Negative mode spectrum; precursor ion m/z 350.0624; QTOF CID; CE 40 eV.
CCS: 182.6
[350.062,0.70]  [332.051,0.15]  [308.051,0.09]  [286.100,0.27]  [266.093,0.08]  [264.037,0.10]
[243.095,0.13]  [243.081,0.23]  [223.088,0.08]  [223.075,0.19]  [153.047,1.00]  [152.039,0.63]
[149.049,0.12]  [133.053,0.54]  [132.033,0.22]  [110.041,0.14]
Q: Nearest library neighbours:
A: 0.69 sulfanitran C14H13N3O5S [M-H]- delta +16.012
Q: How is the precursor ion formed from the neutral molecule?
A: [M-H]-
Q: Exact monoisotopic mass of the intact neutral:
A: 351.0689
Q: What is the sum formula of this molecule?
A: C15H14FN3O4S
Q: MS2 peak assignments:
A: 153.047 C7H6FN2O-, 133.053 C8H7NO-, 132.033 C7H4N2O-
Q: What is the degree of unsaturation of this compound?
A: 10
Q: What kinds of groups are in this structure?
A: amide, aniline nitrogen, sulfonamide, benzene ring, aryl fluoride
Q: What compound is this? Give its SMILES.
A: CC(=O)Nc1ccc(S(=O)(=O)Nc2ccc(C(N)=O)cc2F)cc1
